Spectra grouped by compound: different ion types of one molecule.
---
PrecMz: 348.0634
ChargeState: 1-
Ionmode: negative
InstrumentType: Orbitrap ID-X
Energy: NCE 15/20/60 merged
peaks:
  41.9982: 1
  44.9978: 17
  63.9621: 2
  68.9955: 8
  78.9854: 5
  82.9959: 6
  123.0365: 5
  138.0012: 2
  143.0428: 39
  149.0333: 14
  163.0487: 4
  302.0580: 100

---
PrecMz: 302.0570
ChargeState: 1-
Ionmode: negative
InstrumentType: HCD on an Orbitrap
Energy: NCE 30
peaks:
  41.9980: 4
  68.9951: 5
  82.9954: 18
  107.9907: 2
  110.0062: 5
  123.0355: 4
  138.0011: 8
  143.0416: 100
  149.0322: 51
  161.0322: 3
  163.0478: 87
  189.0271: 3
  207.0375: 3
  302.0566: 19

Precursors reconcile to 303.0652 from 348.0634 as [M+HCOO]-; 303.0643 from 302.0570 as [M-H]-.
- Composition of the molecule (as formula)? C12H12F3N3OS
- Major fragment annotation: from the [M+HCOO]- precursor, 302.0580 C12H11F3N3OS-; 149.0333 C5H4F3N2-; 143.0428 C6H5F2N2-; 82.9959 C4H3S-; 68.9955 CF3-
- Connectivity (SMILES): Cc1cc(C(F)(F)F)nn1CC(=O)NCc1cccs1
- Library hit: 2-[5-methyl-3-(trifluoromethyl)-1H-pyrazol-1-yl]-N-(2-thienylmethyl)acetamide
